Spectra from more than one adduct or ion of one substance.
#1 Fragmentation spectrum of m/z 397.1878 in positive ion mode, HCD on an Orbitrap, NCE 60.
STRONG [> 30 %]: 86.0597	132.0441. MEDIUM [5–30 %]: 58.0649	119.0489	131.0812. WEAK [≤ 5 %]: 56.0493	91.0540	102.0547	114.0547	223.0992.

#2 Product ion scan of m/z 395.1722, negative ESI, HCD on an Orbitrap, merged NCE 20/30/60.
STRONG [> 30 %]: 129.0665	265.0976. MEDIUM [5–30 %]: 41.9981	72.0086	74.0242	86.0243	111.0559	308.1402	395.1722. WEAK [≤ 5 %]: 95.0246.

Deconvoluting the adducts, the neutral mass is 396.1805 from 397.1878 as [M+H]+, 396.1795 from 395.1722 as [M-H]-.
Neutral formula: C21H24N4O4
Annotate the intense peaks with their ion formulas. from the [M-H]- precursor, 308.1402 C18H18N3O2-; 265.0976 C16H13N2O2-; 129.0665 C5H9N2O2-; 74.0242 C2H4NO2-; 41.9981 CNO-
Compound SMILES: Cc1ccc(C(=O)Nc2cccc(CNC(=O)N3CCOC(C(N)=O)C3)c2)cc1
